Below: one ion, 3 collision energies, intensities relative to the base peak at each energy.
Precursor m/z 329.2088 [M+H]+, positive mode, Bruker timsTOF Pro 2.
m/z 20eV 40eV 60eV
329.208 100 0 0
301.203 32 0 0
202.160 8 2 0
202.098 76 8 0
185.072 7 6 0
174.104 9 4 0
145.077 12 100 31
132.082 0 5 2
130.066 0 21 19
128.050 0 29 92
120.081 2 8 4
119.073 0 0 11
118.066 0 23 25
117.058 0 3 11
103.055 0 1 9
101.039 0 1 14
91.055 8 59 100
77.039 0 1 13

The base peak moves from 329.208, C17H25N6O+, at the lowest energy to 91.055, C7H7+, at the highest.
Formula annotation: C17H24N6O
In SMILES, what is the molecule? CC1CCN(Cc2ccc(CNC(=O)Cn3cnnn3)cc2)CC1
